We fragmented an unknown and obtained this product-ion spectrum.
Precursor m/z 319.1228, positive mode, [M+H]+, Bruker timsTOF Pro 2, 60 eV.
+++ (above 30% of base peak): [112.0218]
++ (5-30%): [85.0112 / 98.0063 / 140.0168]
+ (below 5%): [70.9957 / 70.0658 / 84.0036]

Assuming [M+H]+, what neutral mass results? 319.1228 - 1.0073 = 318.1155 Da.
Filtering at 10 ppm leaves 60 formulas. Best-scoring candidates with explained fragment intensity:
C9H17F3N4O5 +1.3 ppm, 100%
C15H18N4O2S +1.5 ppm, 100%
C10H19ClN8S +4.2 ppm, 100%
C12H16F2N4O4 +4.9 ppm, 100%
C7H14F4N8O2 -6.5 ppm, 100%
C9H17F3N4O5 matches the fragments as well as C15H18N4O2S; still, the formula is C15H18N4O2S (+1.5 ppm, RDBE 9).
Assign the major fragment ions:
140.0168 C6H6NOS+, loss of C9H13N3O
112.0218 C5H6NS+, loss of C10H13N3O2
98.0063 C4H4NS+, loss of C11H15N3O2
Record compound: 1-[2-(5-cyclopropyl-1,2,4-oxadiazol-3-yl)pyrrolidin-1-yl]-3-(1,3-thiazol-4-yl)propan-1-one [C15H18N4O2S] O=C(CCc1cscn1)N1CCCC1c1noc(C2CC2)n1
